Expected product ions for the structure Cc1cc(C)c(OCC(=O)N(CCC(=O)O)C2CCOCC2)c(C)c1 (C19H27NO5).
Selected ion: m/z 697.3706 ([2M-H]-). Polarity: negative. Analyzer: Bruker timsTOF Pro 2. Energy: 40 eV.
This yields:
Minor: 212.094
Moderate: 172.098
Major: 135.082 276.162 348.184
